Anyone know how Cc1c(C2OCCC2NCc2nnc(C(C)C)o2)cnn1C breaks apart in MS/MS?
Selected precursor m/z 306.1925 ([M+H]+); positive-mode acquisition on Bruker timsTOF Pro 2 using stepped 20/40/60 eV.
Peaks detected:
**> 30 %** 109.077 [C6H9N2+] 148.089 [C8H10N3+] 163.111 164.119 [C9H14N3+] 176.119 [C10H14N3+] 276.183 [C14H22N5O+] 288.183 [C15H22N5O+]
**5–30 %** 113.072 [C5H9N2O+] 123.093 [C7H11N2+] 133.076 [C8H9N2+] 135.092 [C8H11N2+] 137.072 [C7H9N2O+] 147.093 [C9H11N2+] 151.112 161.096 162.104 [C9H12N3+] 189.115 210.125 [C10H16N3O2+]
